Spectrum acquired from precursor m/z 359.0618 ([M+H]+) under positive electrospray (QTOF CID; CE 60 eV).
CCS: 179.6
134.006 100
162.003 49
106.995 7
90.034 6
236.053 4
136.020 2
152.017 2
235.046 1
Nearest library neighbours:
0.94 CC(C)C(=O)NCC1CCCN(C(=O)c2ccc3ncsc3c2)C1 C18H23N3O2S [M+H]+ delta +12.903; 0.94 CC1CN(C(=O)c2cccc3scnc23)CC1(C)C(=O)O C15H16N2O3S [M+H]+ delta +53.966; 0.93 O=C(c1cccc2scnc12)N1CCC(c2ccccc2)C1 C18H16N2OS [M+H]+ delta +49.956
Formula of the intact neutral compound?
C18H15ClN2O2S
Proposed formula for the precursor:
C18H16ClN2O2S+
Can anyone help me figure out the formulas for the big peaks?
134.006 C7H4NS+
What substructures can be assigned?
amide; benzene ring; morpholine; thiazole; aryl chloride
Tentative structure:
O=C(c1ccc2ncsc2c1)N1CCOC(c2ccccc2Cl)C1
Library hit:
6-[2-(2-chlorophenyl)morpholine-4-carbonyl]-1,3-benzothiazole
